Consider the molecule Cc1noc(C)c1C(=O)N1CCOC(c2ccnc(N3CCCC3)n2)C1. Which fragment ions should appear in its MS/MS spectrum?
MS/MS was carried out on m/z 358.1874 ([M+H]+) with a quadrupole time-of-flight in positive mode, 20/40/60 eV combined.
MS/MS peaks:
81.0442	11
82.0284	24
123.0554	10
124.0395	21
150.0665	19
167.0817	37
192.1136	42
358.1880	100
